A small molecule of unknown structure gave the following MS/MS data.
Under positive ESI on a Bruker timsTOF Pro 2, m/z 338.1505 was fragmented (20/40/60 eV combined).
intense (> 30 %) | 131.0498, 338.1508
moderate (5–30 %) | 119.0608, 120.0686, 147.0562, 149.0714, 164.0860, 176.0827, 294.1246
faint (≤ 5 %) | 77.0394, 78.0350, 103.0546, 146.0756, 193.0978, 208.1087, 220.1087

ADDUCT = [M+H]+
FORMULA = C19H19N3O3
GROUPS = amide; benzene ring; pyridine; morpholine; furan
SMILES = O=C(NCc1cc2ccccc2o1)c1ccc(N2CCOCC2)nc1
